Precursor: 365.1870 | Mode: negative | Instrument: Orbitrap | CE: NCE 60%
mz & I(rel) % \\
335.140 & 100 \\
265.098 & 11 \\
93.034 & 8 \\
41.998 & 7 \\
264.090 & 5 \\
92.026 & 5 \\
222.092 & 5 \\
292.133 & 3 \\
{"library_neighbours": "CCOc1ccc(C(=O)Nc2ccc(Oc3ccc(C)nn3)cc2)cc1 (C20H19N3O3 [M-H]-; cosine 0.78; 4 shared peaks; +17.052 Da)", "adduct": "[M-H]-", "candidate_formulas": "C22H26N2O3 (-0.2 ppm), C14H27F5N2O3 (+0.3 ppm), C14H28ClFN6O2 (-1.0 ppm), C10H26F4N8S (+1.5 ppm); 24 CHNOPSFCl formulas within 5 ppm", "formula": "C22H26N2O3", "fragments": "335.140 C20H19N2O3-, 265.098 C16H13N2O2-, 264.090 C16H12N2O2-, 93.034 C6H5O-, 41.998 CNO-", "groups": "amide, benzene ring", "smiles": "CCOc1ccc(C(=O)Nc2ccc3c(c2)N(C(=O)C(C)C)CCC3)cc1"}
